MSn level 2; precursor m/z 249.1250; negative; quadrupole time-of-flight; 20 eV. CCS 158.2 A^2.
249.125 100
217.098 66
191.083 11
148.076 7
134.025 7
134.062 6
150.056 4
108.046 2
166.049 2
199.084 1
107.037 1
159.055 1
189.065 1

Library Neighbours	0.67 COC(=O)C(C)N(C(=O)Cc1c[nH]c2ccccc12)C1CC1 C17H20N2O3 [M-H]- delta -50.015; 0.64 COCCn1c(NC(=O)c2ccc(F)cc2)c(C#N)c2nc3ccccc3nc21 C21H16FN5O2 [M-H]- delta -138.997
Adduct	[M-H]-
Formula	C13H18N2O3
Fragments	217.098 C12H13N2O2-, 191.083 C10H11N2O2-, 150.056 C8H8NO2-, 134.025 C7H4NO2-
Groups	amide; methoxy; pyridine
Smiles	[nH]1c(C)ccc(C(=O)N(CCOC)C2CC2)c1=O
